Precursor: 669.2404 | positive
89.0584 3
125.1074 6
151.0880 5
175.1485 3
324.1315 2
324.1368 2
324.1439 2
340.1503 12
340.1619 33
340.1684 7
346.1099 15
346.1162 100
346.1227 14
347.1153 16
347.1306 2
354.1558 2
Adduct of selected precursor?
[2M+Na]+
Computed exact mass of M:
323.1245
What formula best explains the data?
C16H16F3N3O
Predicted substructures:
amide; benzene ring; pyrazole; trifluoromethyl
Q: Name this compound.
4-(trifluoromethyl)-1-(1,3,5-trimethyl-1H-pyrazole-4-carbonyl)-2,3-dihydro-1H-indole
Any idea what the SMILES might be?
Cc1nn(C)c(C)c1C(=O)N1CCc2c1cccc2C(F)(F)F
Which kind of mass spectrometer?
Bruker timsTOF Pro 2
Collision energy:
stepped 20/40/60 eV
